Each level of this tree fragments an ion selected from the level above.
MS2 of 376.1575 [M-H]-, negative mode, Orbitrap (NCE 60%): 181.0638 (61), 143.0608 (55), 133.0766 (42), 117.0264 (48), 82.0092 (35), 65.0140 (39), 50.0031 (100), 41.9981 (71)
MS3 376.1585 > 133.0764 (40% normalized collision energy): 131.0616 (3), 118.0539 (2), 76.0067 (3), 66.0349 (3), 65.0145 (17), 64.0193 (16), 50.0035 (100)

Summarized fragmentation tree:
C18H20F2N5O2- -(C10H11F2N3O2)-> C8H9N2-
Question: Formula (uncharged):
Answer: C18H21F2N5O2
Question: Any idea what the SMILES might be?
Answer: CC(C)Cn1ncc(C(=O)Nc2ccc3c(c2)CCN3C(N)=O)c1C(F)F
